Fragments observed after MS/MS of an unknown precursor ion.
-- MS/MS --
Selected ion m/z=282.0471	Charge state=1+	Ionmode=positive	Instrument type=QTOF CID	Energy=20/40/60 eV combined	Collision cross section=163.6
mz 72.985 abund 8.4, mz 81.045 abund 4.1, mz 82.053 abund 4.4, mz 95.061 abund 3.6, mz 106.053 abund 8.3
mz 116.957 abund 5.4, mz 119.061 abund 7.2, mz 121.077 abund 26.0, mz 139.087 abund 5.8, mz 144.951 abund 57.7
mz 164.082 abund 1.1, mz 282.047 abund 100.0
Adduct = [M+H]+
Formula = C12H12ClN3OS
Smiles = c1cc(Cl)sc1C(=O)NC1CCc2nccn2C1
